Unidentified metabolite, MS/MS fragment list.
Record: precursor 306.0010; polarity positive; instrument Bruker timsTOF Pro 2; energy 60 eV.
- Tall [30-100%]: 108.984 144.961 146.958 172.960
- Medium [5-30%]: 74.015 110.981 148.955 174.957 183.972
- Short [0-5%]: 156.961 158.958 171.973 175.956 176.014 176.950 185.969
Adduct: [M+H]+
Formula: C11H7Cl2F2N3O
Groups: amide; benzene ring; pyrazole; aryl chloride
Smiles: O=C(Nc1cnn(C(F)F)c1)c1cc(Cl)cc(Cl)c1
